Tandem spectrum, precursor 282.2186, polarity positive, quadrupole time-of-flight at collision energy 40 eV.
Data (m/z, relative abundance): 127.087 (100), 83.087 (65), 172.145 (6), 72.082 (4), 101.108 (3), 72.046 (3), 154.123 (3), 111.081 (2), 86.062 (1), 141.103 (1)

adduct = [M+H]+
fragments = 172.145 C8H18N3O+, 127.087 C6H11N2O+, 101.108 C5H13N2+, 83.087 C6H11+, 72.082 C4H10N+
formula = C15H27N3O2
smiles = C1(C)C(=O)N(CCN(C)C)CN1C(=O)C1CCC(C)C1
